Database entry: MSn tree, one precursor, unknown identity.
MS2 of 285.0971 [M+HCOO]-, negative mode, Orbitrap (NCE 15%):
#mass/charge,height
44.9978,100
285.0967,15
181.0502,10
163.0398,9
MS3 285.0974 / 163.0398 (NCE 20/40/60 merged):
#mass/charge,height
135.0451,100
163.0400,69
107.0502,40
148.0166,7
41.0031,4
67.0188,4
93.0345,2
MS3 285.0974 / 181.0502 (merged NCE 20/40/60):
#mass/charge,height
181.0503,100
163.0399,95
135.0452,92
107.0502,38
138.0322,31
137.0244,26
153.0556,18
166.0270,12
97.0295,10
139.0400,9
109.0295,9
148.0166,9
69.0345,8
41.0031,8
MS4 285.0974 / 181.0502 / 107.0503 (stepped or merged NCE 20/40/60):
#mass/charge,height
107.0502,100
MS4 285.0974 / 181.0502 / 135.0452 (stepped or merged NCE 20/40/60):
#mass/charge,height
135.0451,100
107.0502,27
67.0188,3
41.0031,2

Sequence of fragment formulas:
C13H17O7-, minus C4H10O4 gives C9H7O3-
C13H17O7-, minus C4H8O3 gives C9H9O4-, minus C2H2O3 gives C7H7O-
C13H17O7-, minus C4H8O3 gives C9H9O4-, minus CH2O2 gives C8H7O2-
formula	C12H16O5
class	Organooxygen compounds / Carbonyl compounds
np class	Terpenoids > Meroterpenoids > Miscellaneous meroterpenoids
name	Acremine I
smiles	CC(C)(O)C1OC1C1=CC(=O)C2(C)OC2C1O
reported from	Acremonium byssoides
